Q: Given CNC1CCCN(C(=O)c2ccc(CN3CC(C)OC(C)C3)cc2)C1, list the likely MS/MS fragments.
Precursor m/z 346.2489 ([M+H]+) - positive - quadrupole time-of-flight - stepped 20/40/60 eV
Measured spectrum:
mass_to_charge = np.array([346.2494,232.1338,105.0342,315.2080,84.0812,77.0391,231.1497,91.0548,146.0607,204.1377,126.0917,112.0764,105.0710,119.0492,148.0756,174.0912,118.0660,130.0664,172.1124,146.0957])
ab = np.array([1.00,0.68,0.40,0.17,0.16,0.12,0.11,0.10,0.07,0.06,0.05,0.04,0.04,0.04,0.03,0.03,0.03,0.03,0.03,0.03])
assignment = ["C20H32N3O2+","C14H18NO2+","C7H5O+","C19H27N2O2+","C5H10N+","C6H5+","C14H19N2O+","C7H7+","C9H8NO+","C13H18NO+","C7H12NO+","C6H10NO+","","C8H7O+","C9H10NO+","C11H12NO+","C8H8N+","C9H8N+","C12H14N+","C10H12N+"]
Ion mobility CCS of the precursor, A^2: 199.8
